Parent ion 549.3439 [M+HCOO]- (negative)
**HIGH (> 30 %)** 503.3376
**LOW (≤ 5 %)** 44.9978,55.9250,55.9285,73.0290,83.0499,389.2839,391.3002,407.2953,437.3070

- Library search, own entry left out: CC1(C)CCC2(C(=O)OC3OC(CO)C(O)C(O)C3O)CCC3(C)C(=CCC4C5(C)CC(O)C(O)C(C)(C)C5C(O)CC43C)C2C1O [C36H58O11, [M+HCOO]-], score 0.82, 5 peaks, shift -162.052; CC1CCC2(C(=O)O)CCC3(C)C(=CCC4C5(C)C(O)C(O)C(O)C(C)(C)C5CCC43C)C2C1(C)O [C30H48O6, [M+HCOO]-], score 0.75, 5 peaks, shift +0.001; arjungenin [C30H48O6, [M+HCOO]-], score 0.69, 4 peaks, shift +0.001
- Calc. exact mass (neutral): 504.3451
- Molecular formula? C30H48O6
- What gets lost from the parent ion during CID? CH2O2 (formic acid from the adduct) to 503.3376
- What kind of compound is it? Triterpenoids
- Give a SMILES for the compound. CC1(C)CCC2(C(=O)O)CCC3(C)C(=CCC4C5(C)CC(O)C(O)C(C)(CO)C5C(O)CC43C)C2C1
- Identify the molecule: Terminolic acid
- Has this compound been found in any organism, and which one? Centella asiatica, Siphoneugena densiflora and others
- MS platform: Orbitrap ID-X
- CE: 60% (normalized)
